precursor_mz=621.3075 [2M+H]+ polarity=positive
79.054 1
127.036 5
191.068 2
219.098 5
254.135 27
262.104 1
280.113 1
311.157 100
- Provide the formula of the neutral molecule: C16H20F2N2O2
- Annotated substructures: alcohol; urea; benzene ring; piperidine; pyrrolidine; aryl fluoride
- What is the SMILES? CNC(=O)N1C2CCC1CC(O)(Cc1ccc(F)cc1F)C2
- MS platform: Bruker timsTOF Pro 2
- Which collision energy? stepped 20/40/60 eV
- CCS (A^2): 240.8
